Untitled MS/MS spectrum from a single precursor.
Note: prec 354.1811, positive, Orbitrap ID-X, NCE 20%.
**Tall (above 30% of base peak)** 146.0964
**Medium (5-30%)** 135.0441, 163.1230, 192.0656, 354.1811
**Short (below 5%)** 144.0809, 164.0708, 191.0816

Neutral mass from [M+H]+: 354.1811 - 1.0073 = 353.1738 Da.
Tolerance 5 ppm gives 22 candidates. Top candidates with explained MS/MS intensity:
C20H23N3O3 -0.3 ppm, 100%
C14H24N7O2P +2.6 ppm, 93%
C17H24FN3O4 -3.6 ppm, 100%
C13H20FN9O2 +4.0 ppm, 93%
Equal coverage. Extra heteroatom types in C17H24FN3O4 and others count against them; C20H23N3O3 stands (-0.3 ppm, RDBE 11).
Sub-formulas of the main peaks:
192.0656 C10H10NO3+, loss of C10H14N2
163.1230 C10H15N2+, loss of C10H9NO3
146.0964 C10H12N+, loss of C10H12N2O3
135.0441 C8H7O2+, loss of C12H17N3O; methylenedioxybenzyl or methoxybenzoyl
Fragment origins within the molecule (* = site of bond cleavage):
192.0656 *C(=O)CNC(=O)c1ccccc1OC
163.1230 *NC1CN(C)Cc2ccccc21
146.0964 *C1CN(C)Cc2ccccc21
135.0441 *C(=O)c1ccccc1OC
Record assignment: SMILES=COc1ccccc1C(=O)NCC(=O)NC1CN(C)Cc2ccccc21; formula=C20H23N3O3
